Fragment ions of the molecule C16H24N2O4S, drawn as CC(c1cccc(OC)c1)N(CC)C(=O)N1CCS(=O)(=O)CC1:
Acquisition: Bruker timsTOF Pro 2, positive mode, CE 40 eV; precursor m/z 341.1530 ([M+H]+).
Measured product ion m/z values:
# m/z,abundance,ion
179.0938,34,C10H13NO2+
136.0434,129,C4H10NO2S+
135.0811,1000,C9H11O+
120.0580,55,C8H8O+
105.0707,315,C8H9+
103.0549,70,C8H7+
84.0817,176,C5H10N+
79.0551,53,C6H7+
77.0392,25,C6H5+
CCS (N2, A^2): 177.8
